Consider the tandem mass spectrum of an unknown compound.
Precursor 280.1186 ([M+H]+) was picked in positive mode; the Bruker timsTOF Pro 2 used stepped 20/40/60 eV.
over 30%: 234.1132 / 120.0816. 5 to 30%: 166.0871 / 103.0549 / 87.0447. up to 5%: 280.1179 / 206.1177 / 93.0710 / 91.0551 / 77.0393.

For [M+H]+ the neutral molecule weighs 280.1186 - 1.0073 = 279.1113.
The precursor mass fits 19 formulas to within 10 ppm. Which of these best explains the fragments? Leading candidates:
C14H17NO5 +2.3 ppm, 100%
C8H18N5O4P +6.0 ppm, 92%
C12H14FN5O2 -6.6 ppm, 100%
Fragment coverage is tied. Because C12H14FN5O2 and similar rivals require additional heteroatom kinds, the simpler C14H17NO5 is chosen (+2.3 ppm; RDBE 7).
Interpreting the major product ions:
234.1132 C13H16NO3+, loss of formic acid (or H2O + CO) (CH2O2)
166.0871 C9H12NO2+, loss of C5H6O3
120.0816 C8H10N+, loss of C6H8O5; phenylalanine immonium
103.0549 C8H7+, loss of C6H11NO5
87.0447 C4H7O2+, loss of C10H11NO3
Assigned: 2-[(1,4-dioxan-2-yl)formamido]-3-phenylpropanoic acid / C14H17NO5 / O=C(O)C(Cc1ccccc1)NC(=O)C1COCCO1
